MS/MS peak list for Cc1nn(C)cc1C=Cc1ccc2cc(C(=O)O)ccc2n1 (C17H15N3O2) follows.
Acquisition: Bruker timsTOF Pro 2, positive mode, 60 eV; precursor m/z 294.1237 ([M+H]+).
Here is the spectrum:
- > 30 %: 128.0502 [C9H6N+], 166.0657 [C12H8N+], 167.0735, 172.0393 [C10H6NO2+], 211.0630
- 5–30 %: 101.0391, 178.0661, 191.0704, 192.0729, 193.0781, 205.0790, 237.0668
